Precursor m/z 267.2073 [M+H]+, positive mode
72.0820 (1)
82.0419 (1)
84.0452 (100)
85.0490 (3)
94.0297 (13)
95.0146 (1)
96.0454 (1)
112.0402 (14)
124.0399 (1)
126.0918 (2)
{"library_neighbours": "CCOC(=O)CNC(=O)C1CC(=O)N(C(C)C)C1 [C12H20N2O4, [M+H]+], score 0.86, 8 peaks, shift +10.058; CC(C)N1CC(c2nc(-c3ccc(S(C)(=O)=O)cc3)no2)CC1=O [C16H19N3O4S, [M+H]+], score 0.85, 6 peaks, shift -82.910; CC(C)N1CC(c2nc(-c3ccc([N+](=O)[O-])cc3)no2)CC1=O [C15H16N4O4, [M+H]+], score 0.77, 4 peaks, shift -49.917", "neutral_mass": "266.1994", "formula": "C15H26N2O2", "fragments": "112.0402 C5H6NO2+, 94.0297 C5H4NO+, 84.0452 C4H6NO+", "groups": "amide; lactam", "smiles": "CC(C)N1CC(C(=O)N2CC(C)(C)C2(C)C)CC1=O", "name": "1-(propan-2-yl)-4-(2,2,3,3-tetramethylazetidine-1-carbonyl)pyrrolidin-2-one", "instrument": "Bruker timsTOF Pro 2", "collision_energy": "60 eV", "ccs": "166.5"}
